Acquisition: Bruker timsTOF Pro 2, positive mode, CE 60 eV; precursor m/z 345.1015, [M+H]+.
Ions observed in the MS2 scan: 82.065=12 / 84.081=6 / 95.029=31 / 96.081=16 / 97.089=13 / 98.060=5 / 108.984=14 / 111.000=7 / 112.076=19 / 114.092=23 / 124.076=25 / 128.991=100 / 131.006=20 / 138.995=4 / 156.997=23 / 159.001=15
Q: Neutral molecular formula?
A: C15H18ClFN2O4
Q: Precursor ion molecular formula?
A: C15H19ClFN2O4+
Q: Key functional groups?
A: amide, methoxy, benzene ring, pyrrolidine, aryl fluoride, aryl chloride
Q: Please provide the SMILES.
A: COCC1(C(N)=O)CCCN1C(=O)COc1ccc(Cl)c(F)c1
